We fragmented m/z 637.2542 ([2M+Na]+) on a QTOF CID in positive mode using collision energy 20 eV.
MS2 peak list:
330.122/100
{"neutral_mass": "307.1321", "formula": "C18H17N3O2", "precursor_ion": "C36H34N6NaO4+", "fragments": "330.122 C18H17N3NaO2+"}
